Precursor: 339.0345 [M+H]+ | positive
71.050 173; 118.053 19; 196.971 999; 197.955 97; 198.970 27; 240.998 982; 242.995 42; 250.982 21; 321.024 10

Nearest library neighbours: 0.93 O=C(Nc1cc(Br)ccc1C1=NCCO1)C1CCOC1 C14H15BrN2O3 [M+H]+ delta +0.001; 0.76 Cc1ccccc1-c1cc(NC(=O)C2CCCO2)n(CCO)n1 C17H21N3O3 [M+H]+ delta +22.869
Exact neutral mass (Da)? 338.0266
Determine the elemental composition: C14H15BrN2O3
Molecular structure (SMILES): O=C(Nc1cc(Br)ccc1C1=NCCO1)C1CCCO1
Instrument: Bruker timsTOF Pro 2
Which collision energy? 40 eV
Collision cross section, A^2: 168.0
